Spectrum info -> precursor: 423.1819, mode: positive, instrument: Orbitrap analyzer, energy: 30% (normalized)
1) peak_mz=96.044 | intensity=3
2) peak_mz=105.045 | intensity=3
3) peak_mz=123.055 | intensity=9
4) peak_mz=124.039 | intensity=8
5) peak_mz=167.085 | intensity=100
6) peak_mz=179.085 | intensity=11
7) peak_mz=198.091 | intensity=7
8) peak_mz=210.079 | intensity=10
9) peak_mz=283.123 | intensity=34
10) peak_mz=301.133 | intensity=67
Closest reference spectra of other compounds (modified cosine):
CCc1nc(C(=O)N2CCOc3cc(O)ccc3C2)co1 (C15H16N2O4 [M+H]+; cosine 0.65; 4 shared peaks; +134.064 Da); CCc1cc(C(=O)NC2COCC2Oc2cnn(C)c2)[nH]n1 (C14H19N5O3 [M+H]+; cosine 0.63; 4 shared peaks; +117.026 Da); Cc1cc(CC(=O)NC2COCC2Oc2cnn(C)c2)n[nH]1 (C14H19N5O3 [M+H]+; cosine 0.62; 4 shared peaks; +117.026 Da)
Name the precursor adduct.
[M+H]+
Candidate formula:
C26H22N4O2
Which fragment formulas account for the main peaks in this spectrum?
301.133 C20H17N2O+; 283.123 C20H15N2+; 179.085 C14H11+
Structure, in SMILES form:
O=C(NC(c1ccccc1)C(NC(=O)c1ccccn1)c1ccccc1)c1ccccn1
